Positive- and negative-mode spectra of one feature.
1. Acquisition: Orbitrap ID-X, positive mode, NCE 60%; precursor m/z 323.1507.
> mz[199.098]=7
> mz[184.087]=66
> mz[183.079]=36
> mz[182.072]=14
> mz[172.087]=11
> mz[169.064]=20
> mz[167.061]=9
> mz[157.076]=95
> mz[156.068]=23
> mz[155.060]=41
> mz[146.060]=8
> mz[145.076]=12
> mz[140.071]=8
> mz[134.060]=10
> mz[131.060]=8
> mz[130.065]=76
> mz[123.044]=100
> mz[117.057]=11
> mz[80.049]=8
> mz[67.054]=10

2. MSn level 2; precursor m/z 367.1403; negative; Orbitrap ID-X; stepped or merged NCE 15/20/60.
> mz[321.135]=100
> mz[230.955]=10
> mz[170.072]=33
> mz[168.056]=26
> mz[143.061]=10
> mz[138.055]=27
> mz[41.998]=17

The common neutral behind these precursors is 322.1434 from 323.1507 as [M+H]+, 322.1421 from 367.1403 as [M+HCOO]-.
{"formula": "C18H18N4O2", "fragments": "from the [M+HCOO]- precursor, 321.135 C18H17N4O2-, 170.072 C10H8N3-, 168.056 C10H6N3-, 138.055 C7H8NO2-, 41.998 CNO-", "smiles": "Cc1cc(C(=O)N2CCc3[nH]cnc3C2c2cccnc2)oc1C"}
